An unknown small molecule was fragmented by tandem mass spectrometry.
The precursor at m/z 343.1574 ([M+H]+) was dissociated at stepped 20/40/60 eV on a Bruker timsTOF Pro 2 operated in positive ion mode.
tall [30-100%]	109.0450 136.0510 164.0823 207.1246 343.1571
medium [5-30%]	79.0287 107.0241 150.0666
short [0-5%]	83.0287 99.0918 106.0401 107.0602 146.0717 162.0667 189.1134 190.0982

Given [M+H]+, one obtains M = 343.1574 - 1.0073 = 342.1501 Da.
Taking C18H19FN4O2 from the 56 candidates at 10 ppm (+2.7 ppm error, RDBE 11).
Interpreting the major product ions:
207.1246 C10H15N4O+, loss of C8H5FO
164.0823 C8H10N3O+, loss of C10H10FNO
136.0510 C6H6N3O+, loss of C12H14FNO
109.0450 C7H6F+, loss of C11H14N4O2; fluorobenzyl
107.0241 C5H3N2O+, loss of C13H17FN2O
Portions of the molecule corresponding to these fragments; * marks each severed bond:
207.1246 *N1CCCN(C(=O)c2cnccn2)CC1
109.0450 *Cc1cccc(F)c1
107.0241 *C(=O)c1cnccn1
Identified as O=C(Cc1cccc(F)c1)N1CCCN(C(=O)c2cnccn2)CC1 (molecular formula C18H19FN4O2).
